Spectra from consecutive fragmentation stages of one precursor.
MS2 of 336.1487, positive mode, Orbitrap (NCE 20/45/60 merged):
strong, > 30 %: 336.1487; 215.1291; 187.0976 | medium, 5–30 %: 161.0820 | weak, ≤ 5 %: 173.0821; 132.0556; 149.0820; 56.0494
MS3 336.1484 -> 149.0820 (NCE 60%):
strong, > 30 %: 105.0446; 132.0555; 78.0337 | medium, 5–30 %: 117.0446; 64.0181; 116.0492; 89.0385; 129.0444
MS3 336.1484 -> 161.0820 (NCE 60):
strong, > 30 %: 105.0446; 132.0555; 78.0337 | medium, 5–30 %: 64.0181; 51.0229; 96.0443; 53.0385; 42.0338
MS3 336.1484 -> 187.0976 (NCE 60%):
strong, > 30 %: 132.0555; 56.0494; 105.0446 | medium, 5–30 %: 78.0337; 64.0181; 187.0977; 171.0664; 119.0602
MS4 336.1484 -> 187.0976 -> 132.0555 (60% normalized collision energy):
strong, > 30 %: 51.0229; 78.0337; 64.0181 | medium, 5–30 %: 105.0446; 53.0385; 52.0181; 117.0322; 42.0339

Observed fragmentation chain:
C15H22N5O2S+ -(C8H13NO2S)-> C7H9N4+
C15H22N5O2S+ -(C7H13NO2S)-> C8H9N4+
C15H22N5O2S+ -(C5H11NO2S)-> C10H11N4+ -(C3H5N)-> C7H6N3+
1. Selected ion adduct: [M+H]+
2. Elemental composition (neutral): C15H21N5O2S
3. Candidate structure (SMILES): Cn1ccc2c(N3CCCC(NS(=O)(=O)C4CC4)C3)ncnc21
4. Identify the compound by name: N-(1-{7-methyl-7H-pyrrolo[2,3-d]pyrimidin-4-yl}piperidin-3-yl)cyclopropanesulfonamide
